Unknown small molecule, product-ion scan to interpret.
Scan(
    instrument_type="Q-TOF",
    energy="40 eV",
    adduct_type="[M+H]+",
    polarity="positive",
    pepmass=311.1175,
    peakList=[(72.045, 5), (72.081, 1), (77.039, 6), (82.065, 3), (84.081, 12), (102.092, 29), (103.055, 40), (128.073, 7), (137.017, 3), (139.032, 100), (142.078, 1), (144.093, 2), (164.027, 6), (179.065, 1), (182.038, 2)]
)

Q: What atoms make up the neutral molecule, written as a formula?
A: C15H19ClN2O3
Q: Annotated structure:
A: C1CN(C(=O)C(=O)NCCc2ccccc2Cl)CC(C)O1
